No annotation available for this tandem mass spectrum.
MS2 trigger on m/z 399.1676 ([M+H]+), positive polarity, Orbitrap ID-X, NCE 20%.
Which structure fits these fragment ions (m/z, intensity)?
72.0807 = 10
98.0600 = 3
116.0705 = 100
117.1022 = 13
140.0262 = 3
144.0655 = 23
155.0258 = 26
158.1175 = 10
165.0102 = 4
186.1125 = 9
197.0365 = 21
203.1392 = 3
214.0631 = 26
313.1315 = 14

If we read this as [M+H]+, the neutral should be 399.1676 - 1.0073 = 398.1603 Da.
Taking C19H27ClN2O5 from the 59 candidates at 5 ppm (-1.3 ppm error, RDBE 7).
Reading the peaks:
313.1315 C15H22ClN2O3+, loss of C4H6O2
214.0631 C10H13ClNO2+, loss of C9H15NO3
197.0365 C10H10ClO2+, loss of C9H18N2O3
155.0258 C8H8ClO+, loss of C11H20N2O4
144.0655 C6H10NO3+, loss of C13H18ClNO2
117.1022 C5H13N2O+, loss of C14H15ClO4
116.0705 C5H10NO2+, loss of C14H18ClNO3
Substructures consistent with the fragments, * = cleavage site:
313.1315 *NC(C(=O)NC(CC(=O)OC)c1ccc(Cl)cc1)C(C)C
214.0631 *NC(CC(=O)OC)c1ccc(Cl)cc1
197.0365 *C(CC(=O)OC)c1ccc(Cl)cc1
117.1022 *NC(=O)C(N*)C(C)C
Thus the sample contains (S,S)-Valifenalate (C19H27ClN2O5), drawn as CC(C)C(NC(=O)OC(C)C)C(=O)NC(CC(=O)OC)c1ccc(Cl)cc1.
Compound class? Peptidomimetics / Hybrid peptides
